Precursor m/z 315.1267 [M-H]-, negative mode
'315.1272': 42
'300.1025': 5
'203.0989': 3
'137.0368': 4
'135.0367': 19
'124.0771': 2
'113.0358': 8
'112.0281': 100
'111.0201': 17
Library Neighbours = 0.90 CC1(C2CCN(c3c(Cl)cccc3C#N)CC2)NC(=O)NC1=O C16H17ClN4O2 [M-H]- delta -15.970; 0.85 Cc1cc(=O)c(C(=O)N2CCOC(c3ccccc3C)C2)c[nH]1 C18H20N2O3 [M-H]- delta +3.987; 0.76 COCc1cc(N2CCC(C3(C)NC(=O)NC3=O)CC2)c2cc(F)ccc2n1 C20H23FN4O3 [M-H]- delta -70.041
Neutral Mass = 316.1336
Candidate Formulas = C16H17FN4O2 (+1.3 ppm), C16H20N4OS (-5.7 ppm), C13H23F3O3S (+6.3 ppm), C9H22F2N6S2 (+7.7 ppm), C13H21FN4O2S (-9.3 ppm); 47 CHNOPSFCl formulas within 10 ppm
Formula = C16H17FN4O2
Fragments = 135.0367 C7H4FN2-, 112.0281 C4H4N2O2-, 111.0201 C4H3N2O2-
Smiles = CC1(C2CCN(c3cccc(F)c3C#N)CC2)NC(=O)NC1=O
Name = 2-fluoro-6-[4-(4-methyl-2,5-dioxoimidazolidin-4-yl)piperidin-1-yl]benzonitrile
Instrument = Bruker timsTOF Pro 2
Collision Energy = 40 eV
Ccs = 178.2
